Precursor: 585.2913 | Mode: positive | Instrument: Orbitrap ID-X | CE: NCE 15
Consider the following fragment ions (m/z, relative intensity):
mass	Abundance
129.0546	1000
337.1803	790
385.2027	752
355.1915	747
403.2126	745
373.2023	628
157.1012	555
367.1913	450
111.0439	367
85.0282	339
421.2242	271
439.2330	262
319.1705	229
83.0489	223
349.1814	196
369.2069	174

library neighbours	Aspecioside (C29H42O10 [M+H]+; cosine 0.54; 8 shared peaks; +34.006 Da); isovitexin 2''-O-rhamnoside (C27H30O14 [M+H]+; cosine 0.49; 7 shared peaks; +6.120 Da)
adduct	[M+H]+
formula	C29H44O12
fragments	385.2027 C23H29O5+, 355.1915 C22H27O4+, 129.0546 C6H9O3+
rdbe	8
np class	Terpenoids > Steroids > Cardenolides
smiles	CC1OC(OC2CC(O)C3(CO)C4C(O)CC5(C)C(C6=CC(=O)OC6)CCC5(O)C4CCC3(O)C2)C(O)C(O)C1O
name	ouabain
reported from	Strophanthus kombe, Strophanthus gratus, Acokanthera schimperi and 1 more
